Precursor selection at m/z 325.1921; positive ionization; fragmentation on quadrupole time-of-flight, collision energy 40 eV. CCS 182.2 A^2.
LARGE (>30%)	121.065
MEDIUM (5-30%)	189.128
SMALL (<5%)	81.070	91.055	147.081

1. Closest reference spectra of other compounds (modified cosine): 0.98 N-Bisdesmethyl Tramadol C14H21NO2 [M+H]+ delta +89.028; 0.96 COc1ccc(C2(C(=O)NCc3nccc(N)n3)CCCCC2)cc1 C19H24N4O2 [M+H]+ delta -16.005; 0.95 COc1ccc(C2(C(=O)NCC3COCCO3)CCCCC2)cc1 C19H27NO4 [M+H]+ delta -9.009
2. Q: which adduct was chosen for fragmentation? [M+H]+
3. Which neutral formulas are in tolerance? C12H26ClFN6O (+2.3 ppm), C10H25FN8OS (-2.4 ppm), C20H24N2O2 (+3.2 ppm), C17H28ClF3 (+5.1 ppm), C17H25F5 (-8.7 ppm); 27 CHNOPSFCl formulas within 10 ppm
4. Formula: C20H24N2O2
5. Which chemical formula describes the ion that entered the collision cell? C20H25N2O2+
6. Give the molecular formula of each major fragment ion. 189.128 C13H17O+; 147.081 C10H11O+; 121.065 C8H9O+
7. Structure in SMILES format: COc1ccc(C2(C(=O)NCc3ccccn3)CCCCC2)cc1
